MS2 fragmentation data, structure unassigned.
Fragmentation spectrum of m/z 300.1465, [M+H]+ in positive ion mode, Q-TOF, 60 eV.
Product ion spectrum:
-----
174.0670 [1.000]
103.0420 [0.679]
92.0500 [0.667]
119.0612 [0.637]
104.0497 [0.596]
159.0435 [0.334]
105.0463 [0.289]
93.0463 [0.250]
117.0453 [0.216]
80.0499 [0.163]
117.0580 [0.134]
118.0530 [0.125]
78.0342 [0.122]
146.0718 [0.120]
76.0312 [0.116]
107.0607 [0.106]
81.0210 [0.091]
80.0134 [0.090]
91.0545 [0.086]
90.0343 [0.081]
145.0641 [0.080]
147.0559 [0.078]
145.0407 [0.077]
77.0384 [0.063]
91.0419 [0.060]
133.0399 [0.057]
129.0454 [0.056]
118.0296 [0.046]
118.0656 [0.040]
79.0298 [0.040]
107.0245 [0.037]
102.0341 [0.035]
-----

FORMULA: C15H17N5O2
SMILES: Cc1cc(CN(C)C(=O)c2cnn(C)c2-n2cccc2)no1
